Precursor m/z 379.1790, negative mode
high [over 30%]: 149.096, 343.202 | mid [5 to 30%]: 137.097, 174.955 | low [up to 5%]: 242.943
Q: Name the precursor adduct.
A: [M+Cl]-
Q: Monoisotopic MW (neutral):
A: 344.2100
Q: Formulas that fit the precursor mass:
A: C17H32ClF3O (+0.6 ppm), C20H28N2O3 (-1.1 ppm), C11H30FN6O3P (-1.5 ppm); 15 CHNOPSFCl formulas within 5 ppm
Q: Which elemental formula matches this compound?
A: C20H28N2O3
Q: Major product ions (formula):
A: 343.202 C20H27N2O3-, 137.097 C9H13O-
Q: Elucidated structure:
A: C(Oc1cc(C)ccc1C(C)C)C(=O)NN=C1CC(=O)CC(C)(C)C1
Q: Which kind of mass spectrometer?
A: Orbitrap ID-X
Q: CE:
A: NCE 20
